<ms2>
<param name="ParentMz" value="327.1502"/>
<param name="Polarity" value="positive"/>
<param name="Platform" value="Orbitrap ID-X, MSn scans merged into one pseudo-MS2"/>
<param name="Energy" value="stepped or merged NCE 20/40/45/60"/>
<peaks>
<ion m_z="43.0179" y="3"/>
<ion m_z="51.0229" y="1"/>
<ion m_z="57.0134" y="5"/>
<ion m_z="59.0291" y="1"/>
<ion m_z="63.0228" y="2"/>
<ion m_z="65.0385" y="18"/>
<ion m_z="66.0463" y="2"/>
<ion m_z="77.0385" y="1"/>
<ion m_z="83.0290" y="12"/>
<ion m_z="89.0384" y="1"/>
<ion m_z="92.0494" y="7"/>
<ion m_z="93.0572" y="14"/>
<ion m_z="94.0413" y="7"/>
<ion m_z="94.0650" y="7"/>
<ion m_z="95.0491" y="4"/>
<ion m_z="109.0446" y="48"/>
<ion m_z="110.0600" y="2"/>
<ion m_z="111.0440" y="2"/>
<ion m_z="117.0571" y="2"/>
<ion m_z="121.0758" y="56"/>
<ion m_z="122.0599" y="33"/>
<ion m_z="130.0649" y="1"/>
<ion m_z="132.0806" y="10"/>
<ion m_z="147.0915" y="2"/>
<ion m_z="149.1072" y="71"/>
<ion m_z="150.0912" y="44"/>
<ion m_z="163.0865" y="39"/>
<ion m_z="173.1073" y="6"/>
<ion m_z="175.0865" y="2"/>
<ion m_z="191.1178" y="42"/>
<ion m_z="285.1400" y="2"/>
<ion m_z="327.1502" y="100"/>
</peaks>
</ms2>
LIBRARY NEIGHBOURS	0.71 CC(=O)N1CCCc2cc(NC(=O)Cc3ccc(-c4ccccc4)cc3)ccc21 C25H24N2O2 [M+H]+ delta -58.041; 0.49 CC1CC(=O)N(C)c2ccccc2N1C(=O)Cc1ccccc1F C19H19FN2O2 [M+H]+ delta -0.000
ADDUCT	[M+H]+
NEUTRAL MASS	326.1431
CANDIDATE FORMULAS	C11H20F6N2O2 (+0.1 ppm), C19H19FN2O2 (-0.4 ppm), C11H23FN4O4S (+1.6 ppm), C22H18N2O (+3.1 ppm), C14H19F5N2O (+3.6 ppm); 22 CHNOPSFCl formulas within 5 ppm
FORMULA	C19H19FN2O2
DIAGNOSTIC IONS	109.0446 = fluorobenzyl
SMILES	c1(F)cccc(CC(=O)N2CCCc3c(NC(C)=O)cccc32)c1
